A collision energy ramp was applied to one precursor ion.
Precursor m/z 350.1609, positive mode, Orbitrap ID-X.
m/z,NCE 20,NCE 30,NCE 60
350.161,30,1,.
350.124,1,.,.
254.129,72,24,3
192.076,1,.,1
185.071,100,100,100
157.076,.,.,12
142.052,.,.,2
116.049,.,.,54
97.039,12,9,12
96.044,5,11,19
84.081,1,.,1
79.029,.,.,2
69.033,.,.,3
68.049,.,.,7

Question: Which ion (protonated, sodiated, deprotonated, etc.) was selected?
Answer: [M+H]+
Question: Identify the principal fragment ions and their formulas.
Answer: 254.129 C15H16N3O+; 185.071 C11H9N2O+; 157.076 C10H9N2+; 97.039 C4H5N2O+; 96.044 C5H6NO+
Question: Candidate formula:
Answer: C19H19N5O2
Question: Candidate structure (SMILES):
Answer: Cn1nc(-c2ccccc2)cc1C(=O)N1CCC(Oc2ccncn2)C1
